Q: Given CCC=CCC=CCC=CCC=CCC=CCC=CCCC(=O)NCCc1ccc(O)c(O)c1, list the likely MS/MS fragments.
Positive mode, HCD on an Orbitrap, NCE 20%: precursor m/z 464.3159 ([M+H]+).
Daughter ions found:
strong (>30%): 137.0596 [C8H9O2+] 154.0863 [C8H12NO2+]
medium (5-30%): 81.0697 [C6H9+] 121.1010 [C9H13+] 131.0856 [C10H11+] 133.1011 [C10H13+] 145.1012 [C11H13+] 147.1169 [C11H15+]
weak (<5%): 91.0540 [C7H7+] 93.0696 [C7H9+] 95.0853 [C7H11+] 119.0853 [C9H11+] 152.0706 [C8H10NO2+] 159.1168 [C12H15+] 171.1171 [C13H15+] 173.1327 [C13H17+]
